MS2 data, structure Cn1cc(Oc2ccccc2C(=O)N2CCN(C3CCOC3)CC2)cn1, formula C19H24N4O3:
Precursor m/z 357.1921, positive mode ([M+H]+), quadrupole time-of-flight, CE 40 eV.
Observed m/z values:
121.0292 5.4% [C7H5O2+] / 133.0293 7.7% [C8H5O2+] / 146.0609 7.1% [C9H8NO+] / 147.0447 7.0% [C9H7O2+] / 160.0401 5.8% [C9H6NO2+] / 173.0688 3.2% / 174.0559 32.8% [C10H8NO2+] / 201.0669 100.0% [C11H9N2O2+]
CCS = 180.2
